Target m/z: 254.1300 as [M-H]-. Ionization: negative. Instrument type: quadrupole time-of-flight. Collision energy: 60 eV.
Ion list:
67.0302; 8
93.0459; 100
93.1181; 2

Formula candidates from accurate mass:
C15H17N3O (+0.4 ppm), C13H22NO2P (-6.0 ppm), C8H14FN9 (+6.5 ppm), C14H22ClNO (-6.7 ppm); 11 CHNOPSFCl formulas within 10 ppm
State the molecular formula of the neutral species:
C15H17N3O
Assigned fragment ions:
93.0459 C5H5N2-; 67.0302 C3H3N2-
Single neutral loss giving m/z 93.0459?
C10H11NO
Structure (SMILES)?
CC(NC(=O)c1ccc2c(c1)CCC2)c1ncc[nH]1
